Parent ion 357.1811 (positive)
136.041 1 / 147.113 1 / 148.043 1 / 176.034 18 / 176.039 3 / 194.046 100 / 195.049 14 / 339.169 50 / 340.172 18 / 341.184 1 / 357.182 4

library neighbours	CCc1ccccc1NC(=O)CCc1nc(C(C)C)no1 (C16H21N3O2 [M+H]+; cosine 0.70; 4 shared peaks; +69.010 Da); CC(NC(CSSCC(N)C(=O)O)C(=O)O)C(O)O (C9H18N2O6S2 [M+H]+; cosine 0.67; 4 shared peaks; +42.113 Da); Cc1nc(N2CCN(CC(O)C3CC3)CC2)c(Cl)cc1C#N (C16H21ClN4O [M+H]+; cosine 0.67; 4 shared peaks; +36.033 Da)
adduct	[M+H]+
candidate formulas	C20H24N2O4 (+0.6 ppm), C17H25FN2O5 (-2.6 ppm), C10H26Cl2N10 (+5.4 ppm); 59 CHNOPSFCl formulas within 10 ppm
formula	C20H24N2O4
fragments	339.169 C20H23N2O3+; 194.046 C9H8NO4+; 176.034 C9H6NO3+
neutral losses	H2O (water) to 339.169
groups	ester; amide; benzene ring; pyridine
smiles	Cc1cc(C)c(CCNC(=O)COC(=O)c2ccc(C)[nH]c2=O)c(C)c1
instrument	Bruker timsTOF Pro 2
collision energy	20 eV
ccs	183.3
